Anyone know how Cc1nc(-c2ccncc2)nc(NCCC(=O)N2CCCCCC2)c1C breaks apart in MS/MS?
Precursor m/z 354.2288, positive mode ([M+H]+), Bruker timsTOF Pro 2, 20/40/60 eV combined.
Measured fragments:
354.2303 100
255.1249 2
213.1144 68
201.1144 8
184.0880 4
154.1236 11
143.0612 2
